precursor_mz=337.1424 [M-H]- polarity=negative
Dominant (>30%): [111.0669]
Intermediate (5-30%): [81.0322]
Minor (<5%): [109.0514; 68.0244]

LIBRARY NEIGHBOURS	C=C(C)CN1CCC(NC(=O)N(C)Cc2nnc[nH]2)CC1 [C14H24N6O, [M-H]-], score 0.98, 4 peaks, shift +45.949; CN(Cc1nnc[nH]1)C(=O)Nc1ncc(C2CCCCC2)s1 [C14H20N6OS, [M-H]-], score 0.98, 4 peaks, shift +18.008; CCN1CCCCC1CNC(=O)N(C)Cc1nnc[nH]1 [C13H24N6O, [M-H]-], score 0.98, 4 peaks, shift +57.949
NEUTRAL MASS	338.1491
FORMULA	C17H18N6O2
GROUPS	urea; benzene ring; pyridine
SMILES	CN(Cc1nnc[nH]1)C(=O)Nc1ccnc(OCc2ccccc2)c1
INSTRUMENT	Bruker timsTOF Pro 2
COLLISION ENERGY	40 eV
CCS	274.0
